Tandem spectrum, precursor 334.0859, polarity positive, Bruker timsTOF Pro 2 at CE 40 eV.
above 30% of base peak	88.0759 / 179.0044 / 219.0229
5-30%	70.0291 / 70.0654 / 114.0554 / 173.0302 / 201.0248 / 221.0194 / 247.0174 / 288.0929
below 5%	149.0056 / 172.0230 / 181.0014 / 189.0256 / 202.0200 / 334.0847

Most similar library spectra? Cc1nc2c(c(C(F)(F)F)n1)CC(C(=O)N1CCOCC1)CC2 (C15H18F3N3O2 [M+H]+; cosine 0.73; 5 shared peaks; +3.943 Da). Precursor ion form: [M+H]+. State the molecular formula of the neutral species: C15H15N3O4S. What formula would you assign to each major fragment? 247.0174 C11H7N2O3S+; 219.0229 C10H7N2O2S+; 201.0248 C11H7NOS+; 179.0044 C8H5NO2S+; 88.0759 C4H10NO+. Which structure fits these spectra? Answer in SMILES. O=C(Cc1nc(-c2ccc([N+](=O)[O-])cc2)cs1)N1CCOCC1.
